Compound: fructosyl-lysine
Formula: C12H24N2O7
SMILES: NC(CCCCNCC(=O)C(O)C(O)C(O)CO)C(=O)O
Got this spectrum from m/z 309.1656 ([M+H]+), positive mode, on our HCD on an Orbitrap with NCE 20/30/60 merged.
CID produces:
# MZ,rel. int. %
81.0334,7
82.0650,12
84.0806,100
110.0601,8
128.0707,41
130.0864,20
225.1239,36
273.1453,19
